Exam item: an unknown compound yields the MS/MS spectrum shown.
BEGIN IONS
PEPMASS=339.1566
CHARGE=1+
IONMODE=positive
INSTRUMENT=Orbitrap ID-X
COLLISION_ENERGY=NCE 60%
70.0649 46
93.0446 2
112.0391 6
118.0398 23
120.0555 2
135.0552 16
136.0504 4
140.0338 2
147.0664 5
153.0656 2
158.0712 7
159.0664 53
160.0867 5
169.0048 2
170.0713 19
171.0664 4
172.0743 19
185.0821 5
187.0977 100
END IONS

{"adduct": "[M+H]+", "neutral_mass": "338.1491", "precursor_ion": "C17H19N6O2+", "fragments": "187.0977 C10H11N4+; 159.0664 C8H7N4+; 70.0649 C4H8N+", "diagnostic_ions": "70.0649 = pyrrolinium (proline/pyrrolidine immonium)", "formula": "C17H18N6O2", "rdbe": "12", "groups": "amide; aniline nitrogen; pyridine; pyrrolidine; pyrimidine", "smiles": "CNC(=O)c1cc(OC2CCN(c3ncnc4[nH]ccc34)C2)ccn1"}
